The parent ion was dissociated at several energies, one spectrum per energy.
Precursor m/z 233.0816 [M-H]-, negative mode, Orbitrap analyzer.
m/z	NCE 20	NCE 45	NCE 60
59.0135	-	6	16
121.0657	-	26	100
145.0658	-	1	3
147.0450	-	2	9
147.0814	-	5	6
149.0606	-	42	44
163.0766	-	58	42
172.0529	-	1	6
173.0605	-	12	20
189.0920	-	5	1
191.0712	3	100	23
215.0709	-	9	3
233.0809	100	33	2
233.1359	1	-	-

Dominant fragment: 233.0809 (C13H13O4-) at low energy, 121.0657 (C8H9O-) at high energy.
{"fragments": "191.0712 C11H11O3-, 173.0605 C11H9O2-, 163.0766 C10H11O2-, 149.0606 C9H9O2-, 121.0657 C8H9O-", "formula": "C13H14O4", "class": "Tetralins", "np_class": "Polyketides > Naphthalenes", "smiles": "c12cc(O)c(C(C)=O)c(C)c1C(=O)CC(O)C2", "name": "GTRI-02", "main_family": "Streptomycetaceae"}
